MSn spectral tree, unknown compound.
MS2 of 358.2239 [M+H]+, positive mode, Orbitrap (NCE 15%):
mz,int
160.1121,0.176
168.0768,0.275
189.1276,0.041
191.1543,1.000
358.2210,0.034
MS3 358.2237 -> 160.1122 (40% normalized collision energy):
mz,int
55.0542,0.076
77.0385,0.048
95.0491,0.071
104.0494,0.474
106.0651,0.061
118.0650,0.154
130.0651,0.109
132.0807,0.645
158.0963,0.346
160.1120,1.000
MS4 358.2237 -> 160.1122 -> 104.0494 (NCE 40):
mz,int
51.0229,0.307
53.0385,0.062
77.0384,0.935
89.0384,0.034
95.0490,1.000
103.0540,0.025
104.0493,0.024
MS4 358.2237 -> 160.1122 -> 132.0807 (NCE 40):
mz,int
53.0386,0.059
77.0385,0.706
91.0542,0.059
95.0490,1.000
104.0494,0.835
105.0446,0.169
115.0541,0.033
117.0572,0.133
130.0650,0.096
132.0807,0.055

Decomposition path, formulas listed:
C19H28N5O2+ -(C8H14N4O2)-> C11H14N+ -(C4H8)-> C7H6N+
C19H28N5O2+ -(C8H14N4O2)-> C11H14N+ -(C2H4)-> C9H10N+
formula: C19H27N5O2
smiles: COCCn1ccc(NC(=O)N(C)C2CCCN(c3ccccc3)C2)n1
name: 3-[1-(2-methoxyethyl)-1H-pyrazol-3-yl]-1-methyl-1-(1-phenylpiperidin-3-yl)urea
